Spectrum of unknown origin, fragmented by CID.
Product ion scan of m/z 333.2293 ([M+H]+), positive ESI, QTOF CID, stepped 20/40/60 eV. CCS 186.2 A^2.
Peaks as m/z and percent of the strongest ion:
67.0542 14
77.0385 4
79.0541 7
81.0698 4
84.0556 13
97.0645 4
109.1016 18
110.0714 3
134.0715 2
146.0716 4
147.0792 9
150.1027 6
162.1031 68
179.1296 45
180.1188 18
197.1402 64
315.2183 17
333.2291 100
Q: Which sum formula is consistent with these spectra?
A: C18H28N4O2
Q: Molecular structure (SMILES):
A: O=C(NCC1CC(c2nncn2C)CC1O)C1CCC2(CC1)CC2
